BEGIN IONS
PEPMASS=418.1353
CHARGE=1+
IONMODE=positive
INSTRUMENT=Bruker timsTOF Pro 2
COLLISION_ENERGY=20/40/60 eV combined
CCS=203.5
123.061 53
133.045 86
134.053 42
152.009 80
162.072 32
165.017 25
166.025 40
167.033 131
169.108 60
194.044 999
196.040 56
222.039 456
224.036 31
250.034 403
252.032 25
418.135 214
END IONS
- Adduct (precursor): [M+H]+
- State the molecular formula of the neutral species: C19H20FN5O3S
- Report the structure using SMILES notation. Cc1sc(=O)n(CC(=O)Nc2ccn(CC(=O)N(C)C)n2)c1-c1ccc(F)cc1
